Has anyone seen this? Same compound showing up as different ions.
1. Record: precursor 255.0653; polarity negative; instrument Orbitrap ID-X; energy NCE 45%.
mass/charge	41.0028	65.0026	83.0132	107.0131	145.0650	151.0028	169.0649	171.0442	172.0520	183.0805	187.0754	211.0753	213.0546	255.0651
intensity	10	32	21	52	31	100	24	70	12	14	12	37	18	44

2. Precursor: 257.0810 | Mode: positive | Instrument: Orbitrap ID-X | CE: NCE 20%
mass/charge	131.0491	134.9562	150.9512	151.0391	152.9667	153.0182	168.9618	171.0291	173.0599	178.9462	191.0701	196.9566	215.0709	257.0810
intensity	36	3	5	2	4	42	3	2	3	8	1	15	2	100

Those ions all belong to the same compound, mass 256.0726 from 255.0653 as [M-H]-; 256.0737 from 257.0810 as [M+H]+.
Elemental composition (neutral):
C15H12O4
Which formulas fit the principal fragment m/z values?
from the [M+H]+ precursor, 153.0182 C7H5O4+; 131.0491 C9H7O+
Assigned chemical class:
Phenylpropanoids and polyketides > Linear 1,3-diarylpropanoids
Report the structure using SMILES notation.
O=C(C=Cc1ccccc1)c1c(O)cc(O)cc1O
So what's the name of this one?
Pinocembrin chalcone
Where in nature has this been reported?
Populus szechuanica, Populus laurifolia, Piper lanceifolium, Helichrysum acutatum and others
